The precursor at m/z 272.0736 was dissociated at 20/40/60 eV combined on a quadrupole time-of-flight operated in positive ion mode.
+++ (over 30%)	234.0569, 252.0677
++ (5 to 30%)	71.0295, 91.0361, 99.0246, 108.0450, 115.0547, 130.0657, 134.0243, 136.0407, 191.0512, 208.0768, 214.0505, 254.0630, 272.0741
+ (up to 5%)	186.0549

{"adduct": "[M+H]+", "candidate_formulas": "C15H13NO2S (-1.4 ppm), C12H11F2NO4 (+2.6 ppm), C9H19Cl2N3S (-5.0 ppm); 29 CHNOPSFCl formulas within 10 ppm", "formula": "C12H11F2NO4", "fragments": "254.0630 C12H10F2NO3+; 252.0677 C12H11FNO4+; 208.0768 C11H11FNO2+; 186.0549 C11H8NO2+; 99.0246 C5H4FO+; 91.0361 C4H5F2+; 71.0295 C4H4F+", "smiles": "FC1(F)CC(C(=O)Nc2ccc(O)c(C(=O)O)c2)C1", "name": "5-(3,3-difluorocyclobutaneamido)-2-hydroxybenzoic acid"}
